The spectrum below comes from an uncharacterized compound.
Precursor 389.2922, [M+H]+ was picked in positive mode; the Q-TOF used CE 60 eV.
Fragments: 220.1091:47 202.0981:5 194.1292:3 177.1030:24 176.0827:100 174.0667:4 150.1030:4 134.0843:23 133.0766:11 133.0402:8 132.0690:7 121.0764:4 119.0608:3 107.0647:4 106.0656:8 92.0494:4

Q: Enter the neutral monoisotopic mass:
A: 388.2838
Q: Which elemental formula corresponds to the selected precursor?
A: C22H37N4O2+
Q: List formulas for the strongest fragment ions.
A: 220.1091 C11H14N3O2+; 177.1030 C10H13N2O+; 176.0827 C9H10N3O+
Q: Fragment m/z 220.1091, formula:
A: C11H14N3O2+
Q: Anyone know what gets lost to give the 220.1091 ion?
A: C11H23N
Q: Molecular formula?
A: C22H36N4O2
Q: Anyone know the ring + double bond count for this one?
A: 7
Q: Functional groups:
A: aniline nitrogen, urea, pyridine, morpholine
Q: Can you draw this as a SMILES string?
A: CC1CC(CCNC(=O)NCc2ccc(N3CCOCC3)nc2)CC(C)(C)C1
